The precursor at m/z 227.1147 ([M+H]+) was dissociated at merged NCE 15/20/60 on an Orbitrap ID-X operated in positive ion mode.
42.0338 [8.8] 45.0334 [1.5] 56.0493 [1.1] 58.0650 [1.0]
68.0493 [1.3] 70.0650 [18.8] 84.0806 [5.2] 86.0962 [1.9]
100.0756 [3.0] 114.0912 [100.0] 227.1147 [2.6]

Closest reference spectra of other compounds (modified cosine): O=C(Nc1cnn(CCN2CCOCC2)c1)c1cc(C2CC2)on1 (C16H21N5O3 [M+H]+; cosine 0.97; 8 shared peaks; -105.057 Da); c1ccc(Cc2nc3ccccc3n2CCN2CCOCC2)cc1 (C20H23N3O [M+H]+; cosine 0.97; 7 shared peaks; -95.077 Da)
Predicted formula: C9H14N4O3
Identify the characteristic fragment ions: 100.0756 = methylene-morpholinium
Canonical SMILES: O=[N+]([O-])c1cncn1CCN1CCOCC1
What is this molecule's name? Nimorazole
